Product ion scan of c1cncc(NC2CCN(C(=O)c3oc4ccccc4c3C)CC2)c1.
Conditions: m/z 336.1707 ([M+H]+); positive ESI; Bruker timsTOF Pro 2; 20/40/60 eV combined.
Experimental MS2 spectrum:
mz_array <- c(77.0390, 103.0548, 131.0499, 159.0452, 242.1185, 336.1714)
intensity_array <- c(3, 13, 2, 100, 12, 54)
Collision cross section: 184.6
